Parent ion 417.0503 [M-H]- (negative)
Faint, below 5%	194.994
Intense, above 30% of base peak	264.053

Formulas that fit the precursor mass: C17H15Cl2F3N4O (+0.2 ppm), C11H20F5N2O3PS2 (+0.6 ppm), C14H12ClN10O2P (+1.2 ppm), C9H21ClF2N4O6S2 (+4.0 ppm), C18H10ClF3N6O (+4.6 ppm); 157 CHNOPSFCl formulas within 5 ppm
Chemical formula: C17H15Cl2F3N4O
IHD? 10
Compound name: 4-[3-CHLORO-5-(TRIFLUOROMETHYL)PYRIDIN-2-YL]-N-(3-CHLOROPHENYL)PIPERAZINE-1-CARBOXAMIDE
Report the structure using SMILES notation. O=C(Nc1cccc(Cl)c1)N1CCN(c2ncc(C(F)(F)F)cc2Cl)CC1
Instrument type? Orbitrap ID-X
Energy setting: NCE 30
